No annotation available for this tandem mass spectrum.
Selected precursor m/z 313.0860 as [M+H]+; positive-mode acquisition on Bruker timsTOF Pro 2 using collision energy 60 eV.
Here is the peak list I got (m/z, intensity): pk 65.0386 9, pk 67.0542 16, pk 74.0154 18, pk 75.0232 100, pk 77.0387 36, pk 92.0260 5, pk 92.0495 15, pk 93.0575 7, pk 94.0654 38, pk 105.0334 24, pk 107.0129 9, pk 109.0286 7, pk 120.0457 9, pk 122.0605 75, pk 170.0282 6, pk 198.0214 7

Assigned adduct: [M+H]+. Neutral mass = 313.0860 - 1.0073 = 312.0787 Da.
Formula: C13H16N2O5S, +2.3 ppm, RDBE 7 (one of 67 candidates at 10 ppm).
Fragments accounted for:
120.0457 C7H6NO+, loss of C6H11NO4S
105.0334 C7H5O+, loss of C6H12N2O4S; benzoyl
92.0495 C6H6N+, loss of C7H11NO5S
77.0387 C6H5+, loss of C7H12N2O5S; phenyl
75.0232 C6H3+, loss of C7H14N2O5S
74.0154 C6H2+, loss of C7H15N2O5S
67.0542 C5H7+, loss of C8H10N2O5S
Annotation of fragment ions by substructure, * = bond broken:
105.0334 *C(=O)c1cccc(*)c1
77.0387 *c1cccc(*)c1
75.0232 *c1cccc(*)c1
74.0154 *c1cccc(*)c1
The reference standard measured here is 1-[3-(methylsulfamoyl)benzoyl]pyrrolidine-3-carboxylic acid, C13H16N2O5S, CNS(=O)(=O)c1cccc(C(=O)N2CCC(C(=O)O)C2)c1.
